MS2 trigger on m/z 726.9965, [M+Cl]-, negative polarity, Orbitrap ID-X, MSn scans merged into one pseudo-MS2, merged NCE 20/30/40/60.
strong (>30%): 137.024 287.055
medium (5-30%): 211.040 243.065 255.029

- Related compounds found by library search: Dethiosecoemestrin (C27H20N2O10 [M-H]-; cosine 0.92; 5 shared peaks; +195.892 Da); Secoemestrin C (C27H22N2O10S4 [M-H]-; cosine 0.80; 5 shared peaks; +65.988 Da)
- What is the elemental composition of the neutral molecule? C28H24N2O11S4
- Annotate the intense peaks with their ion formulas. 137.024 C7H5O3-
- functional_groups: ester, lactam, aldehyde, phenol, alcohol, methoxy, benzene ring
- SMILES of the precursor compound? COc1ccc(C(=O)OC2C=COC=C3C2N2C(=O)C4(OC)SSSSC2(C(=O)N4C)C3O)cc1Oc1cc(C=O)ccc1O
